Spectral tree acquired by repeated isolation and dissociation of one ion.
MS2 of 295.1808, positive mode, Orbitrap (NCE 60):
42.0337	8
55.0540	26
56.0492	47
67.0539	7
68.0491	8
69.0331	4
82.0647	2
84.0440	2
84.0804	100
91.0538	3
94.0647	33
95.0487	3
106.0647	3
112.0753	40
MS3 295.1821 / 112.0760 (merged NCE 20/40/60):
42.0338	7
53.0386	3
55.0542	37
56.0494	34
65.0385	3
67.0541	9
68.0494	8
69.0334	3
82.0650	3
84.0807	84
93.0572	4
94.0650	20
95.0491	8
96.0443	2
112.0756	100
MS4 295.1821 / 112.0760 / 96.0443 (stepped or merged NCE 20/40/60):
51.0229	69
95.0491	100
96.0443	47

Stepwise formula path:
C19H23N2O+, minus C13H13N gives C6H10NO+, minus CH4 gives C5H6NO+
Q: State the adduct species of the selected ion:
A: [M+H]+
Q: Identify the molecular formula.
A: C19H22N2O
Q: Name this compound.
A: N-(2-benzylphenyl)piperidine-4-carboxamide
Q: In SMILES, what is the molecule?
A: O=C(Nc1ccccc1Cc1ccccc1)C1CCNCC1
